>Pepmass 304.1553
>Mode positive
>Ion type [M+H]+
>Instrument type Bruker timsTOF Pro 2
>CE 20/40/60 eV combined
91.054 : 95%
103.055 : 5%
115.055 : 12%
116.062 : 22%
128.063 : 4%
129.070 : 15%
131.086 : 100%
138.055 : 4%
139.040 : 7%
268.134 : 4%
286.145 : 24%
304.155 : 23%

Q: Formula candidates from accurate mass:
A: C10H21N7O2S (+0.9 ppm), C9H23ClFN5O3 (+2.2 ppm), C17H21NO4 (+3.2 ppm); 23 CHNOPSFCl formulas within 10 ppm
Q: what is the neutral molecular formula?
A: C17H21NO4
Q: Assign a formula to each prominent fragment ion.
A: 286.145 C17H20NO3+; 139.040 C7H7O3+; 131.086 C10H11+; 129.070 C10H9+; 116.062 C9H8+; 115.055 C9H7+; 103.055 C8H7+; 91.054 C7H7+
Q: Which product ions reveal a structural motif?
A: 91.054 = benzyl/tropylium
Q: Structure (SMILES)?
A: O=C(NC1CC(c2ccccc2)C1)C1=CC(O)C(O)C(O)C1
Q: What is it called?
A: (3R,4S,5R)-3,4,5-trihydroxy-N-[(1r,3r)-3-phenylcyclobutyl]cyclohex-1-ene-1-carboxamide
